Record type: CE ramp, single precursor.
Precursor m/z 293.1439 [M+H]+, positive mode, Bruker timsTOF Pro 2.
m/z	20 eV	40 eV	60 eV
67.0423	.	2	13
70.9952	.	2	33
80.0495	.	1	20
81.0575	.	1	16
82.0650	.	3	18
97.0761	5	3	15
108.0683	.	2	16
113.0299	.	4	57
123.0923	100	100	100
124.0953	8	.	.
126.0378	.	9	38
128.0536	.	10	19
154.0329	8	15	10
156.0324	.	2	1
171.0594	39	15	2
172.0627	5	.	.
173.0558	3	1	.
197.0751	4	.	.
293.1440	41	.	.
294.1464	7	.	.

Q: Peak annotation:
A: 171.0594 C7H11N2OS+, 154.0329 C7H8NOS+, 128.0536 C6H10NS+, 126.0378 C6H8NS+, 123.0923 C7H11N2+, 113.0299 C5H7NS+, 108.0683 C6H8N2+, 97.0761 C5H9N2+
Q: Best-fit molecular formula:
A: C14H20N4OS
Q: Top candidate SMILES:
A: C(C)(NC(=O)c1sc(CC)nc1C)c1cnn(C)c1C
